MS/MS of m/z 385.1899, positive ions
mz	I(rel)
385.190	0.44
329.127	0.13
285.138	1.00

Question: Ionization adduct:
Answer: [M+Na]+
Question: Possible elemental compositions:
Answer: C20H27FN2O3 (+0.3 ppm), C13H27FN8OS (-1.6 ppm), C18H27ClN6 (+5.8 ppm); 41 CHNOPSFCl formulas within 10 ppm
Question: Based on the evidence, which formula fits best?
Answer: C20H27FN2O3
Question: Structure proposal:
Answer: CC(C)(C)OC(=O)NC1CCCN(C(=O)C2(c3cccc(F)c3)CC2)C1
Question: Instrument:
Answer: Bruker timsTOF Pro 2
Question: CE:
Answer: 20 eV
Question: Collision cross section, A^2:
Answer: 198.3
